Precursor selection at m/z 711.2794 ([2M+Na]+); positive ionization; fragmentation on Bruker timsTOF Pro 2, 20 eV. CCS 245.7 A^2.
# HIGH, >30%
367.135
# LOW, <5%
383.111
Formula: C18H18F2N4O
